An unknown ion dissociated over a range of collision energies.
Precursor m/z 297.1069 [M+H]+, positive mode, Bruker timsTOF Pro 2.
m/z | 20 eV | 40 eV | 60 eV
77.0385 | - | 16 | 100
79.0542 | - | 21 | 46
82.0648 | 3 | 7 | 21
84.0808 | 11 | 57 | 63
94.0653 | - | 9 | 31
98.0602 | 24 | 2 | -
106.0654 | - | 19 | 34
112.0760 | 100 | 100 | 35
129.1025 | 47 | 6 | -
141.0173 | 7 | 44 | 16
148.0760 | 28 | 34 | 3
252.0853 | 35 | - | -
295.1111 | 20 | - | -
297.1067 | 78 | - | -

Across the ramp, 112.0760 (C6H10NO+) is the base peak at the low end and 77.0385 (C6H5+) at the high end.
Q: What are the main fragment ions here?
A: 252.0853 C13H15FNOS+, 141.0173 C7H6FS+, 129.1025 C6H13N2O+, 112.0760 C6H10NO+, 106.0654 C7H8N+, 98.0602 C5H8NO+, 94.0653 C6H8N+, 84.0808 C5H10N+
Q: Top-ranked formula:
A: C14H17FN2O2S
Q: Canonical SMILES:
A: NC(=O)C1CCN(C(=O)CSc2cccc(F)c2)CC1
Q: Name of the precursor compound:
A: 1-{2-[(3-fluorophenyl)sulfanyl]acetyl}piperidine-4-carboxamide
